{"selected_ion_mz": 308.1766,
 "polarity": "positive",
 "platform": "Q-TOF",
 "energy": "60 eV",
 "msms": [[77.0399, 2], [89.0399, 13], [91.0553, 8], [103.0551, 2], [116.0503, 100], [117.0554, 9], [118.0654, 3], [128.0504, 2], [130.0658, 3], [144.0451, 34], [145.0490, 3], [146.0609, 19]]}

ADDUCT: [M+H]+
CANDIDATE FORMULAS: C19H21N3O (+2.8 ppm), C9H22FN9S (-3.1 ppm), C11H25N5O3S (+4.9 ppm), C12H18FN9 (+7.8 ppm); 16 CHNOPSFCl formulas within 10 ppm
FORMULA: C19H21N3O
PRECURSOR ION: C19H22N3O+
GROUPS: amide; tertiary amine; benzene ring; indole
SMILES: Cc1ccc(NC(=O)c2ccc3[nH]ccc3c2)c(CN(C)C)c1
